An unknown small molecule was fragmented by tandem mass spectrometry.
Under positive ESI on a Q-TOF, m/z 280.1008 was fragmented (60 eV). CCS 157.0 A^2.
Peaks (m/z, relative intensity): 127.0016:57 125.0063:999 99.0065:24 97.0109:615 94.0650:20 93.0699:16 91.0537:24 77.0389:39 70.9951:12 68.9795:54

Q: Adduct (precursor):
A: [M+H]+
Q: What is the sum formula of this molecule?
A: C14H17NO3S
Q: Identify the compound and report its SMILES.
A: Cc1cscc1C(=O)N1CC2CCC1C(C(=O)O)C2
